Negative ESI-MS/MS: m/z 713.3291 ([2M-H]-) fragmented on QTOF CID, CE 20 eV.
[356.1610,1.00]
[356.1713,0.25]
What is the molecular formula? C19H23N3O4. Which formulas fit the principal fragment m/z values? 356.1610 C19H22N3O4-.
